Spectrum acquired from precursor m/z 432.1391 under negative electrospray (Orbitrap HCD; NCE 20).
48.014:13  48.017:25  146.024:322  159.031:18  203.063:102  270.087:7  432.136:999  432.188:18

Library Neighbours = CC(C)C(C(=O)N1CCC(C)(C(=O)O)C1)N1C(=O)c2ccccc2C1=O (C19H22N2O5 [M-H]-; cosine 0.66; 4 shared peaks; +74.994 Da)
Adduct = [M-H]-
Formula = C24H23N3O3S
Name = 2-(1,3-dioxo-1,3-dihydro-2H-isoindol-2-yl)-3-methyl-N-[5-methyl-4-(4-methylphenyl)-1,3-thiazol-2-yl]butanamide
Smiles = Cc1ccc(-c2nc(NC(=O)C(C(C)C)N3C(=O)c4ccccc4C3=O)sc2C)cc1
